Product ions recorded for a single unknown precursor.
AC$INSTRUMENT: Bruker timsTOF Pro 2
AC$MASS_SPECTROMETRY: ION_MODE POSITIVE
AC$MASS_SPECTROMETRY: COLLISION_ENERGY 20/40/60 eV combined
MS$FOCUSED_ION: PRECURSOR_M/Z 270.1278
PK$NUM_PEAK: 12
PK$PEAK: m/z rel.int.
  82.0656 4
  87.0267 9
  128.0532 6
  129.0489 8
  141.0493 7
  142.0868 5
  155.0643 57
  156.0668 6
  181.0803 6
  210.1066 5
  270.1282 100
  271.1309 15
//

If [M+H]+ is correct, the neutral compound is 270.1278 - 1.0073 = 269.1205 Da.
19 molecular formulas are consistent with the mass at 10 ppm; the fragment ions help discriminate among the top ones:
C9H20FN3O3S -1.6 ppm, 30%
C12H19N3O2S +2.7 ppm, 78%
C11H21ClFNO3 +4.2 ppm, 53%
C10H21FNO4P +4.8 ppm, 60%
C7H20ClN7S +5.9 ppm, 21%
Highest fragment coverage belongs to C12H19N3O2S, which deviates by +2.7 ppm and has RDBE 5.
What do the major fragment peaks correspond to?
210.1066 C10H16N3S+, loss of C2H4O2
181.0803 C9H13N2S+, loss of C3H7NO2
155.0643 C7H11N2S+, loss of C5H9NO2
142.0868 C7H12NO2+, loss of C5H8N2S
141.0493 C6H9N2S+, loss of C6H11NO2
129.0489 C5H9N2S+, loss of C7H11NO2
82.0656 C5H8N+, loss of C7H12N2O2S
So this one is methyl 2-[4-(4,5-dimethyl-1,3-thiazol-2-yl)piperazin-1-yl]acetate, C12H19N3O2S, with SMILES COC(=O)CN1CCN(c2nc(C)c(C)s2)CC1.
